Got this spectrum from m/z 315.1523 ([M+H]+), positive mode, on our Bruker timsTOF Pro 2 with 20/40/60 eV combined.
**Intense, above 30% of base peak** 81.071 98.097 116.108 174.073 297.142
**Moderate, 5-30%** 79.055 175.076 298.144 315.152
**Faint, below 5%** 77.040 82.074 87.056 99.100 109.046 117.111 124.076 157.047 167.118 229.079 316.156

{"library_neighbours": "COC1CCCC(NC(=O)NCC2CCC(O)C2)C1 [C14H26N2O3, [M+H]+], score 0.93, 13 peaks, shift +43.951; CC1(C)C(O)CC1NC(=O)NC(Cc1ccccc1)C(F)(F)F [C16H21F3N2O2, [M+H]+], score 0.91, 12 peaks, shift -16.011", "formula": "C15H20F2N2O3", "neutral_losses": "H2O (water) to 297.142", "name": "1-[2-(2,4-difluorophenoxy)ethyl]-3-[(2-hydroxycyclopentyl)methyl]urea", "smiles": "O(CCNC(=O)NCC1CCCC1O)c1ccc(F)cc1F"}
